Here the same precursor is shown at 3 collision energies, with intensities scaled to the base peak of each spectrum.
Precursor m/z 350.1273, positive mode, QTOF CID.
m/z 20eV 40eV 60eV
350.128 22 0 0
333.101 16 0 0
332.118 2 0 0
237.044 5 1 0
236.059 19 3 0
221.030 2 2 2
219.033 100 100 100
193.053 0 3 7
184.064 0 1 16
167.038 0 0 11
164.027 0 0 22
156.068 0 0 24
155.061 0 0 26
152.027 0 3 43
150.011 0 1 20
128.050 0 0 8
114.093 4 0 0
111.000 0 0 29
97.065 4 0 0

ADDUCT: [M+H]+
FORMULA: C17H20ClN3O3
SMILES: n1(-c2cccc(Cl)c2)ncc(C(=O)NC2(CO)CCOCC2)c1C
